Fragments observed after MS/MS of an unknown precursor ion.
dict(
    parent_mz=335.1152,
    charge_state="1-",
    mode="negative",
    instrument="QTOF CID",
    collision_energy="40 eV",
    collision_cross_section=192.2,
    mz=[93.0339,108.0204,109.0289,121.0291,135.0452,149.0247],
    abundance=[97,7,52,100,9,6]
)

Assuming [M-H]-, subtracting the adduct gives 335.1152 + 1.0073 = 336.1225 Da for the neutral.
Taking C18H16N4O3 from the 68 candidates at 10 ppm (+0.7 ppm error, RDBE 13).
Product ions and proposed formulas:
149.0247 C8H5O3-, loss of C10H10N4
135.0452 C8H7O2-, loss of C10H8N4O
121.0291 C7H5O2-, loss of C11H10N4O
109.0289 C6H5O2-, loss of C12H10N4O
108.0204 C4H2N3O-, loss of C14H13NO2
93.0339 C6H5O-, loss of C12H10N4O2
So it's O=C(Nc1ccnn1Cc1ccccn1)C1COc2ccccc2O1, which fits C18H16N4O3.
